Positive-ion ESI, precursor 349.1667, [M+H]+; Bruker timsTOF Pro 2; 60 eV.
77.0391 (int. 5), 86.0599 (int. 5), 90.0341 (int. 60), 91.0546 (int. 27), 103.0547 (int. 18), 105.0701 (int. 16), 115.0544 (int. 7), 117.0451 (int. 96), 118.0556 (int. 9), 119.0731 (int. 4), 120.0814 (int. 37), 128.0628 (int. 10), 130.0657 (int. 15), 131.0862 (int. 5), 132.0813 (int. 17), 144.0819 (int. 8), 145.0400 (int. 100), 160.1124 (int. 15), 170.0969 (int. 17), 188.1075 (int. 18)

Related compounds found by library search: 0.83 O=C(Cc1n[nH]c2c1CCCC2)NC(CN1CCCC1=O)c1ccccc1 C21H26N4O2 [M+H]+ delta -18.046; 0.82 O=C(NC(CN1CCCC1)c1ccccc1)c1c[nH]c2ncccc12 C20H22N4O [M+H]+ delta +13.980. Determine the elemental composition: C20H20N4O2. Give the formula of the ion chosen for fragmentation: C20H21N4O2+. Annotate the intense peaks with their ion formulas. 145.0400 C8H5N2O+; 120.0814 C8H10N+; 117.0451 C7H5N2+; 91.0546 C7H7+; 90.0341 C6H4N+. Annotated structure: c12[nH]ncc1cccc2C(=O)NC(CN1CCCC1=O)c1ccccc1.
